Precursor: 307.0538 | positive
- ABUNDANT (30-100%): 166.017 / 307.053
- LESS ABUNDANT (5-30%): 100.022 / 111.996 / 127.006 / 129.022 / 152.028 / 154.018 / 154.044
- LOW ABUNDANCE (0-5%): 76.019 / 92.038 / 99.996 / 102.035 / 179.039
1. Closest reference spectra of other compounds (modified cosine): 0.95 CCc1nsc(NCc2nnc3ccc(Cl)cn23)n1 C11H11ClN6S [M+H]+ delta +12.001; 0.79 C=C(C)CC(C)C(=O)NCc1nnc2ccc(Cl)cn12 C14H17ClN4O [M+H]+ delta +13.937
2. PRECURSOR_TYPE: [M+H]+
3. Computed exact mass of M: 306.0454
4. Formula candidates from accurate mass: C15H4F2N6 (-0.1 ppm), C11H9F3N2O5 (+0.5 ppm), C7H14ClF2N4O3P (+1.7 ppm), C12H11ClN6S (+3.5 ppm), C11H18ClF3S2 (-8.3 ppm); 79 CHNOPSFCl formulas within 10 ppm
5. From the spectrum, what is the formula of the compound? C12H11ClN6S
6. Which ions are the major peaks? 154.044 C6H8N3S+, 152.028 C6H6N3S+, 111.996 C3H2N3S+, 99.996 C2H2N3S+
7. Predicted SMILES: Clc1ccc2nnc(CNc3nc(C4CC4)ns3)n2c1
8. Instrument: Bruker timsTOF Pro 2
9. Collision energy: stepped 20/40/60 eV
